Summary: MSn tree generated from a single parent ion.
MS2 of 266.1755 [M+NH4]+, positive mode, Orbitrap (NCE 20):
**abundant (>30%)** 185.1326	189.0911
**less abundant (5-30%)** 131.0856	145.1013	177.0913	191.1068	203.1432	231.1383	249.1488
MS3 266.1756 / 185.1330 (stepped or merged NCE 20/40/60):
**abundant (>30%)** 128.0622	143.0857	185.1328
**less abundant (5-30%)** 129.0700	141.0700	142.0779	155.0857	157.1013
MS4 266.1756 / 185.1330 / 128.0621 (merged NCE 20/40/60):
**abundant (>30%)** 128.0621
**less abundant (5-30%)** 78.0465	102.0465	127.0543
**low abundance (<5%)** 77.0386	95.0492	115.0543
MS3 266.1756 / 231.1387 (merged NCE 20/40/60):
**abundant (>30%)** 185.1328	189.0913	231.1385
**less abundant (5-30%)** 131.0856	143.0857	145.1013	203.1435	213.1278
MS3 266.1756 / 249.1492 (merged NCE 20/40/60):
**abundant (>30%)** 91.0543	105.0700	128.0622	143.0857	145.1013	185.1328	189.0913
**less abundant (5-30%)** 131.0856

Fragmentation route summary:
C15H24NO3+, minus CH7NO3 gives C14H17+, minus C4H9 gives C10H8+
C15H24NO3+, minus H5NO gives C15H19O2+
C15H24NO3+, minus H3N gives C15H21O3+
1. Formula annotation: C15H20O3
2. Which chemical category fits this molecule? Lipids and lipid-like molecules > Prenol lipids > Terpene lactones
3. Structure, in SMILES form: C=C1C(=O)OC23C1CCC(C)C2CCC1(C)OC13
4. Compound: Arteannuin B
5. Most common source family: Asteraceae
